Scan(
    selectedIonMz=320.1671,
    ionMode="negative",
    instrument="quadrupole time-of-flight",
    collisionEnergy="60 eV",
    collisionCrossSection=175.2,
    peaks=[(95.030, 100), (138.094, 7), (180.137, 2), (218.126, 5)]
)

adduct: [M-H]-
formula: C18H24FNO3
fragments: 95.030 C6H4F-
smiles: N1(C(=O)C(C)(C)c2ccc(F)cc2)CCCC(CCC(=O)O)C1
